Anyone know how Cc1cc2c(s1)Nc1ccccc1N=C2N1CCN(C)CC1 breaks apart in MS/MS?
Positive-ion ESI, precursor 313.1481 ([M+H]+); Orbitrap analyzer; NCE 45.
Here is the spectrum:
strong (>30%): 256.0909 84.0806
medium (5-30%): 282.1069 213.0486 198.0250 42.0338
weak (<5%): 239.0640 223.1109 222.1032 180.0685 169.0762 58.0650
